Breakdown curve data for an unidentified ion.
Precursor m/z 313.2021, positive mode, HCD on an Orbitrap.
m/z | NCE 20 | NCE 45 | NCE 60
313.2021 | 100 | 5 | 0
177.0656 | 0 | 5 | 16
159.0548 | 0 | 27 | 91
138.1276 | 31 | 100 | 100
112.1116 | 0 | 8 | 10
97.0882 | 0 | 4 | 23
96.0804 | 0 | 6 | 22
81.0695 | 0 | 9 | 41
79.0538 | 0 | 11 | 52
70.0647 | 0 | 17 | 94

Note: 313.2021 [C18H25N4O+] is the top peak at low CE, replaced by 138.1276 [C9H16N+] once the energy is high.
1. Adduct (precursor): [M+H]+
2. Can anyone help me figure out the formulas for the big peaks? 159.0548 C9H7N2O+, 138.1276 C9H16N+, 112.1116 C7H14N+, 97.0882 C6H11N+, 96.0804 C6H10N+, 81.0695 C6H9+, 79.0538 C6H7+, 70.0647 C4H8N+
3. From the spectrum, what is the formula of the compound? C18H24N4O
4. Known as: exo-Granisetron
5. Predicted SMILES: CN1C2CCCC1CC(NC(=O)c1nn(C)c3ccccc13)C2
